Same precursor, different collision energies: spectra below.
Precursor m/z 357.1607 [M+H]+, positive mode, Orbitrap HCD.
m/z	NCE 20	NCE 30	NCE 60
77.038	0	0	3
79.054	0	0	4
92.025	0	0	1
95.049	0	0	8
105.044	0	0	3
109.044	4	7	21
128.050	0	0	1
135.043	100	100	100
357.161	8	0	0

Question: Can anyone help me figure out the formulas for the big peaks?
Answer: 135.043 C8H7O2+, 109.044 C7H6F+
Question: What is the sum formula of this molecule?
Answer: C20H21FN2O3
Question: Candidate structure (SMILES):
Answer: COc1ccccc1C(=O)NCC1CC(=O)N(Cc2ccc(F)cc2)C1
